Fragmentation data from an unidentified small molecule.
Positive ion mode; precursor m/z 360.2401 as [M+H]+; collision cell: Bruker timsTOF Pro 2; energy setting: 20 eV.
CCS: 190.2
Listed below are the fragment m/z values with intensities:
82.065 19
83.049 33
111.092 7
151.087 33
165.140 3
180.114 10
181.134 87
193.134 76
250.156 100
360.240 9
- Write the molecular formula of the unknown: C19H29N5O2
- Compound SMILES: Cc1nn(C)c(C)c1C1OCCC1CNC(=O)c1cnn(CC(C)C)c1
